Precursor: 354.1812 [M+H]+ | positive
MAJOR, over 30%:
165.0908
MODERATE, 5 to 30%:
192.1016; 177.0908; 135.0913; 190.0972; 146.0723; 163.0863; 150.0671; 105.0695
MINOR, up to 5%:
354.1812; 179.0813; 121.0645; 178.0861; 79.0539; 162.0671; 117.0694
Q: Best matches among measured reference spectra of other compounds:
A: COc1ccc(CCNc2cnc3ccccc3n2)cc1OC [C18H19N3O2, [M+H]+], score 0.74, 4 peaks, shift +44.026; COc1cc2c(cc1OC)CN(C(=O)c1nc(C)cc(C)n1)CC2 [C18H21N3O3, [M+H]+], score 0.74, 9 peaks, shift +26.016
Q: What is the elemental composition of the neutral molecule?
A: C20H23N3O3
Q: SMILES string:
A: COc1cc2c(cc1OC)CN(C(=O)c1cc3c(nn1)CCCC3)CC2
Q: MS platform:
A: Orbitrap ID-X
Q: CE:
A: 45% (normalized)
